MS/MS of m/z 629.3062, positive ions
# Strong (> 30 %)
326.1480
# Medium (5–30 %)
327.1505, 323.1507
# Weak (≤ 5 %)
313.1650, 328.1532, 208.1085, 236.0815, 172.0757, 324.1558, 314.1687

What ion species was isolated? [2M+Na]+. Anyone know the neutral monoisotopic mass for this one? 303.1583. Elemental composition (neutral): C16H21N3O3. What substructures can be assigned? amide; methoxy; benzene ring; indole. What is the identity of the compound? 2-[1-(1-ethyl-1H-indol-3-yl)-N-(2-methoxyethyl)formamido]acetamide. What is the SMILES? COCCN(CC(N)=O)C(=O)c1cn(CC)c2ccccc12. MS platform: Bruker timsTOF Pro 2. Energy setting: 20/40/60 eV combined. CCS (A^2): 244.1.
